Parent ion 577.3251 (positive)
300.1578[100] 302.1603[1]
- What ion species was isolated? [2M+Na]+
- Best-fit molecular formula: C16H23NO3
- Sum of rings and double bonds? 6
- MS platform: Bruker timsTOF Pro 2
- Collision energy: stepped 20/40/60 eV
- CCS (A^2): 247.9
